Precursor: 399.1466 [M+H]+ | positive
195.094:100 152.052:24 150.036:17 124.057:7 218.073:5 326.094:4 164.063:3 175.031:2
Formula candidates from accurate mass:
C20H19FN4O4 (+0.7 ppm), C20H27FO3S2 (+1.9 ppm), C18H27ClN4S2 (+6.9 ppm), C11H26F3N4O4PS (+7.2 ppm); 147 CHNOPSFCl formulas within 10 ppm
Formula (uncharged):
C20H19FN4O4
Looking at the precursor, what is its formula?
C20H20FN4O4+
Assign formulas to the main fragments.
326.094 C17H13FN3O3+, 218.073 C11H9FN3O+, 195.094 C10H12FN2O+, 164.063 C8H7FN3+, 152.052 C8H7FNO+, 150.036 C8H5FNO+, 124.057 C7H7FN+
Connectivity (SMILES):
CN(C)C(=O)c1cc(NCc2noc(C3COc4ccccc4O3)n2)ccc1F
Instrument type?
Bruker timsTOF Pro 2
Which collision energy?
40 eV
Collision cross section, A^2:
181.6
